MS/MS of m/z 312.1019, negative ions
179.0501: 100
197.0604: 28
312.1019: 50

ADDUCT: [M-H]-
NEUTRAL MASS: 313.1103
FORMULA: C21H15NO2
FRAGMENTS: 179.0501 C13H7O-
GROUPS: amide, ketone, benzene ring
SMILES: c12cccc(C(=O)Nc3ccc(C)cc3)c1-c1ccccc1C2=O
INSTRUMENT: Orbitrap ID-X, MSn scans merged into one pseudo-MS2
COLLISION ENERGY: merged NCE 20/40/45/60
